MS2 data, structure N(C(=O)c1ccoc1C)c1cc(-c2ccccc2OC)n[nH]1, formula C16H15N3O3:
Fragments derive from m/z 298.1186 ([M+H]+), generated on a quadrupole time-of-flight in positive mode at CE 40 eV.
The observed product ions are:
280.1089 0.41 [C16H14N3O2+]
265.0851 0.78 [C15H11N3O2+]
237.0899 0.06
216.0773 0.11 [C11H10N3O2+]
201.0539 0.28
190.0981 0.04 [C10H12N3O+]
175.0750 0.03
173.0589 0.02
130.0421 0.05 [C7H4N3+]
115.0550 0.03
109.0293 1.00 [C6H5O2+]
102.0473 0.07
